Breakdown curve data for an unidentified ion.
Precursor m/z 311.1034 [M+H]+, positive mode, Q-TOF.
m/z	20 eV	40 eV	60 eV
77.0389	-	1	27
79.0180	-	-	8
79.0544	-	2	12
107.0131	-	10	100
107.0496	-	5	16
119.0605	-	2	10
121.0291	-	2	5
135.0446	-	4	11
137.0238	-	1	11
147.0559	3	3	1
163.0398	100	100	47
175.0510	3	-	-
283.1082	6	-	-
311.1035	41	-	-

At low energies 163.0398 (C9H7O3+) dominates the spectrum; 107.0131 (C6H3O2+) does so at high energies.
1. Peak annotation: 163.0398 C9H7O3+, 137.0238 C7H5O3+, 135.0446 C8H7O2+, 107.0496 C7H7O+, 107.0131 C6H3O2+, 79.0544 C6H7+, 77.0389 C6H5+
2. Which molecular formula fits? C17H14N2O4
3. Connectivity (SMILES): O=C1CN(C(=O)c2cccc3c2OCCO3)c2ccccc2N1
